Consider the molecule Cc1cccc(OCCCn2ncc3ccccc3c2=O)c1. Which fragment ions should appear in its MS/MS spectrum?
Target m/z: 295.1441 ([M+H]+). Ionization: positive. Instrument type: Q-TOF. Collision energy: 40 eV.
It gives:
104.0498 3
130.0291 3 C8H4NO+
132.0449 18
147.0559 3 C8H7N2O+
159.0560 100 C9H7N2O+
187.0874 19 C11H11N2O+
CCS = 168.7
